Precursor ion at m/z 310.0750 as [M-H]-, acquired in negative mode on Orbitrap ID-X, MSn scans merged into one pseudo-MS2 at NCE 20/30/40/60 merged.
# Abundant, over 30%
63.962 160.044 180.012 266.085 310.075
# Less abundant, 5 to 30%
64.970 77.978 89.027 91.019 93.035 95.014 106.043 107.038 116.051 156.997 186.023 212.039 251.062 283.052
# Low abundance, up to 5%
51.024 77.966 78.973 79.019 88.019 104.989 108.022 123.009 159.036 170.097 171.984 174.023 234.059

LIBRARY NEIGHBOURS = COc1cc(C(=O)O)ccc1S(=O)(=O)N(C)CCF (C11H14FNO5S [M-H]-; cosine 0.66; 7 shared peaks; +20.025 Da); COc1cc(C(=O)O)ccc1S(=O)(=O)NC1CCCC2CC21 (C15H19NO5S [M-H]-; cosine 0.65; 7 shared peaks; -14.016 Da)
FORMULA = C14H17NO5S
SMILES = COc1cc(C(=O)O)ccc1S(=O)(=O)NC1CC=CCC1
